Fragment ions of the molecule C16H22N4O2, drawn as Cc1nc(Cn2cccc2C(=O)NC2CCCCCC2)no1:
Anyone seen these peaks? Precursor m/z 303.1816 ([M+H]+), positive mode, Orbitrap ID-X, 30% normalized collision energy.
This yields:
**major (over 30%)** 190.0612, 164.0819
**moderate (5 to 30%)** 162.0662, 105.0447, 97.1012, 95.0603, 80.0494, 69.0447
